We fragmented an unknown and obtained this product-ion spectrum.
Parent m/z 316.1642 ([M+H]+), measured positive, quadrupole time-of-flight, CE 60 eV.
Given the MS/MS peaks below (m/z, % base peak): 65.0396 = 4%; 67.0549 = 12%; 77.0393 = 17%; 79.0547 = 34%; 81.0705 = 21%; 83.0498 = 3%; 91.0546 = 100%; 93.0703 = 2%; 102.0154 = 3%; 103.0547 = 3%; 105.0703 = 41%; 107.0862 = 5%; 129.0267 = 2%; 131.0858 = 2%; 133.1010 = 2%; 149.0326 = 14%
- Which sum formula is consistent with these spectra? C15H20F3N3O
- Moieties: amide, imidazole, trifluoromethyl
- Structure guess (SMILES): C(F)(F)(F)c1cnc(CNC(=O)C2CC2C2CCCCC2)[nH]1
